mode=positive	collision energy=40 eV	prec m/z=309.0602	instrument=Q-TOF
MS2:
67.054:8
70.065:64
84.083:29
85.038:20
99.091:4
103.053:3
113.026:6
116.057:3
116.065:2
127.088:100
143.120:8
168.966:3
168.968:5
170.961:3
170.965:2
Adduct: [M+H]+
Formula: C14H17BrN2O
Smiles: c1(C2CCN2C(=O)NC2CCC2)ccc(Br)cc1
Name: 2-(4-bromophenyl)-N-cyclobutylazetidine-1-carboxamide
